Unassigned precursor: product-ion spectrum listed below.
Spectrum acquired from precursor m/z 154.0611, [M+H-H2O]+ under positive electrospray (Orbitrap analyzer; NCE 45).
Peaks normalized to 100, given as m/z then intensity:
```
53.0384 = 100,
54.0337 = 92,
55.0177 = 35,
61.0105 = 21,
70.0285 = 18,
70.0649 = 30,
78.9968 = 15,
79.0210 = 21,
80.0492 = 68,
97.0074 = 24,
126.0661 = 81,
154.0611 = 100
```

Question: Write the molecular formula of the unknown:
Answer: C6H9N3O3
Question: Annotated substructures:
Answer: carboxylic acid, ketone, primary amine
Question: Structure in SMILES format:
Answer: [N-]=[N+]=CC(=O)CCC(N)C(=O)O
Question: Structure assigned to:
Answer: (2S)-2-amino-6-diazo-5-oxohexanoic acid
